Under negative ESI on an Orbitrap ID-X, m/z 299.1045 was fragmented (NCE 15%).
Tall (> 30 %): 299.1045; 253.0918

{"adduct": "[M+Cl]-", "neutral_mass": "264.1362", "formula": "C15H20O4"}
